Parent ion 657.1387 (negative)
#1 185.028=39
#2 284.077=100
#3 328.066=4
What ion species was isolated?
[2M-H]-
What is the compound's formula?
C14H16FNO5S
Which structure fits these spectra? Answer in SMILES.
COc1ccc(S(=O)(=O)N2CCC=C(F)C2)c(CC(=O)O)c1
Instrument:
Bruker timsTOF Pro 2
Which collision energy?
20 eV
Collision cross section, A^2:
232.7
